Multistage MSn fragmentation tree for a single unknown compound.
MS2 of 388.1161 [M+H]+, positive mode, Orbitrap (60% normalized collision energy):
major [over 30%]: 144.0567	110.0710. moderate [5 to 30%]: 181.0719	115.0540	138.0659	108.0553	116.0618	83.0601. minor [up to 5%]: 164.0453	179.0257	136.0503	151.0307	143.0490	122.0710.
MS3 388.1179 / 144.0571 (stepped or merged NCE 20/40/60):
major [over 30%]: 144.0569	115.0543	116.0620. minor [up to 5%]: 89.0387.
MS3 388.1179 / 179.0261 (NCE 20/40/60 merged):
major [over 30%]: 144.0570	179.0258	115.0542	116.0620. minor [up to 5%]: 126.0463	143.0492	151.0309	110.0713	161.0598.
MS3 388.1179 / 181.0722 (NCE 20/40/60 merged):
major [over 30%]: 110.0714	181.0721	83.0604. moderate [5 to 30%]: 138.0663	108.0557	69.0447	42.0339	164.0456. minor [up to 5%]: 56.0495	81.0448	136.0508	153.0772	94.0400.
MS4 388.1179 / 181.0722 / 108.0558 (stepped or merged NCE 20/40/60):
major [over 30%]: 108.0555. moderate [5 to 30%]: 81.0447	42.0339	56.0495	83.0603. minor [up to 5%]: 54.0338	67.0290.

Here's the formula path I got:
C18H19ClN5O3+, minus C8H11N5O2 gives C10H8ClO+
C18H19ClN5O3+, minus C11H10ClNO gives C7H9N4O2+, minus C2H3NO2 gives C5H6N3+
1. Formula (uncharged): C18H18ClN5O3
2. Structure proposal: Cn1ccnc1C1(CNC(=O)C2CC2c2ccc(Cl)cc2)NC(=O)NC1=O
